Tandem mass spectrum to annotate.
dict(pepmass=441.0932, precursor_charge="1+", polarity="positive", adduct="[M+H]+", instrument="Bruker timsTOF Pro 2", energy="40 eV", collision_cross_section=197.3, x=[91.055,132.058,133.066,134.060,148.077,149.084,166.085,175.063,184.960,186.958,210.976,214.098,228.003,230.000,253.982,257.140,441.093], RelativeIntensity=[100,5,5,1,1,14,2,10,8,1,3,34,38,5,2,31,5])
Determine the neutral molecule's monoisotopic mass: 440.0848. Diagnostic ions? 91.055 = benzyl/tropylium. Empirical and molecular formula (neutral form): C21H21BrN4O2. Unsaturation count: 13. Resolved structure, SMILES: Cc1cc(NC(=O)N2CCOc3c(Br)cccc3C2)nn1Cc1ccccc1. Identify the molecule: N-(1-benzyl-5-methyl-1H-pyrazol-3-yl)-9-bromo-2,3,4,5-tetrahydro-1,4-benzoxazepine-4-carboxamide.
